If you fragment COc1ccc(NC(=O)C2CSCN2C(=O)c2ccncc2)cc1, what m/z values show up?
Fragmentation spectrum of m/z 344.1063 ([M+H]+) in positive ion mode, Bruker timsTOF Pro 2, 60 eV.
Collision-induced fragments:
78.0339(15) C5H4N+
79.0418(100) C5H5N+
80.0496(60) C5H6N+
93.0575(11) C6H7N+
105.0451(11) C6H5N2+
106.0289(10) C6H4NO+
107.0367(13) C6H5NO+
112.0219(16)
119.0606(15) C7H7N2+
121.0763(8) C7H9N2+
147.0558(16) C8H7N2O+
195.0795(10)
Ion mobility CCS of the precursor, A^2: 183.9
